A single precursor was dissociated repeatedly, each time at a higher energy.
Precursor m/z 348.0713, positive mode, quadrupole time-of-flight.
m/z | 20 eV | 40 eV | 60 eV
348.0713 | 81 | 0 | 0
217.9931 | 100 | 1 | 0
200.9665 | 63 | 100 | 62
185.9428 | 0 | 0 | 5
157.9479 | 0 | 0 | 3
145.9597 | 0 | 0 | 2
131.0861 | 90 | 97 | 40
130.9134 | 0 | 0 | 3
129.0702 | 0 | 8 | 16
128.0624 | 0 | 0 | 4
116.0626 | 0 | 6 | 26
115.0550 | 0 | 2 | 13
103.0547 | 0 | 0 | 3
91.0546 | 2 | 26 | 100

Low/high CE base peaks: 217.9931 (C6H9BrN3O+) / 91.0546 (C7H7+).
What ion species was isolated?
[M+H]+
Annotated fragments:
217.9931 C6H9BrN3O+; 200.9665 C6H6BrN2O+; 131.0861 C10H11+; 129.0702 C10H9+; 116.0626 C9H8+; 115.0550 C9H7+; 91.0546 C7H7+
What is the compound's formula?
C16H18BrN3O
Structure, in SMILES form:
CCc1n[nH]c(C(=O)NC2CCc3ccccc3C2)c1Br
Library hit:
4-bromo-3-ethyl-N-(1,2,3,4-tetrahydronaphthalen-2-yl)-1H-pyrazole-5-carboxamide
